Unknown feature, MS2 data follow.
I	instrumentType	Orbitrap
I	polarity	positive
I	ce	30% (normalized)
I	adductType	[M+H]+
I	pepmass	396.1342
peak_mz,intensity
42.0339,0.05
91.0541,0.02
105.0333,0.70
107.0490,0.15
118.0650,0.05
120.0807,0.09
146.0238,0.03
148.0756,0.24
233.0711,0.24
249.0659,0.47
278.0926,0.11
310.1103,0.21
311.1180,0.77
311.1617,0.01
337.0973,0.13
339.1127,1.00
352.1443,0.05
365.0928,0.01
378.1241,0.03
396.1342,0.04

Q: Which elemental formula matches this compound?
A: C24H17N3O3
Q: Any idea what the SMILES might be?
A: CN1C(=O)c2ccccc2-n2c(nc3ccccc3c2=O)C12OC2c1ccccc1
